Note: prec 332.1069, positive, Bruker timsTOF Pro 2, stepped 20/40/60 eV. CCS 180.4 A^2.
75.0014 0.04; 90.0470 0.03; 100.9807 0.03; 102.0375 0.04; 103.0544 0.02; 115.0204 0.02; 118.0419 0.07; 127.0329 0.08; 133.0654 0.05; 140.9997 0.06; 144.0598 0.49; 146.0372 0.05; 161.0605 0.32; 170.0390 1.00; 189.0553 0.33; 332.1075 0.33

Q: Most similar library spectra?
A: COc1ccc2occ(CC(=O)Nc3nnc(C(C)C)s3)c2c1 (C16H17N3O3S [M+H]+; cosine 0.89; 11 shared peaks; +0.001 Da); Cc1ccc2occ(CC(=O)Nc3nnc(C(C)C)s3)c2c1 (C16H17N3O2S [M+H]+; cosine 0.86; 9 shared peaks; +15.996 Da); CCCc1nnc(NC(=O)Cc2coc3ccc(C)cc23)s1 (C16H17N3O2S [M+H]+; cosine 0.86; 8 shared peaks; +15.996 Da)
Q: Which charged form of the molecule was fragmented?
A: [M+H]+
Q: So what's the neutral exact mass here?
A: 331.0991
Q: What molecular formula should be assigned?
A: C16H17N3O3S
Q: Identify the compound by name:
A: 2-(5-methoxy-1-benzofuran-3-yl)-N-(5-propyl-1,3,4-thiadiazol-2-yl)acetamide
Q: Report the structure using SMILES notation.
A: CCCc1nnc(NC(=O)Cc2coc3ccc(OC)cc23)s1
